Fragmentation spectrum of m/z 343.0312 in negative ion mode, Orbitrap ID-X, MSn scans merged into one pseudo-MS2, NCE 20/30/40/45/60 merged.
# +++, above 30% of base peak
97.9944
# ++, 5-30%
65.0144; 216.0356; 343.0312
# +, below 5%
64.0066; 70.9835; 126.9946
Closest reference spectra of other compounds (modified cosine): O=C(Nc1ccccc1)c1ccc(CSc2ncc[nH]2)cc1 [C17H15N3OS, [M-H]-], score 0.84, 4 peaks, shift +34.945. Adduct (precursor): [M-H]-. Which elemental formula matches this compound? C17H13ClN2O2S. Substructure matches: amide; benzene ring; thiazole; aryl chloride. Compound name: 4-[(4-chlorophenoxy)methyl]-N-(1,3-thiazol-2-yl)benzamide. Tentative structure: c1cc(Cl)ccc1OCc1ccc(C(=O)Nc2nccs2)cc1.
